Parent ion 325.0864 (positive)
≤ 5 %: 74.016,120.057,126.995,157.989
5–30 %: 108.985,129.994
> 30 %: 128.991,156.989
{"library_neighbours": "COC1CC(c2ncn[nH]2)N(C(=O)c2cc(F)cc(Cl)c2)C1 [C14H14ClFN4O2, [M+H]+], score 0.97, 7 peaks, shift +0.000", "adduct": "[M+H]+", "formula": "C14H14ClFN4O2", "fragments": "128.991 C6H3ClF+", "rdbe": "9", "smiles": "COC1CC(c2ncn[nH]2)N(C(=O)c2cccc(F)c2Cl)C1", "instrument": "Bruker timsTOF Pro 2", "collision_energy": "60 eV", "ccs": "167.2"}
